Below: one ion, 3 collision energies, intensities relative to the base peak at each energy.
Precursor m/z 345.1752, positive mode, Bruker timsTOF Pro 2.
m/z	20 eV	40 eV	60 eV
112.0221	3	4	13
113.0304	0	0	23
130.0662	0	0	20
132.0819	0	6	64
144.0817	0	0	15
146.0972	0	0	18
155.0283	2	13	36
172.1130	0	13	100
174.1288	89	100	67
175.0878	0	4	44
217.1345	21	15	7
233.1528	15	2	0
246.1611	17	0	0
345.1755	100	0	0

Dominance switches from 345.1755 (C18H25N4OS+) to 172.1130 (C12H14N+) across the collision energy range.
{"adduct": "[M+H]+", "fragments": "246.1611 C14H20N3O+; 233.1528 C13H19N3O+; 217.1345 C13H17N2O+; 175.0878 C10H11N2O+; 174.1288 C12H16N+; 172.1130 C12H14N+; 155.0283 C6H7N2OS+; 146.0972 C10H12N+", "formula": "C18H24N4OS", "smiles": "c1ccc(C(C)NC(=O)NCc2scnc2C)cc1N1CCCC1"}
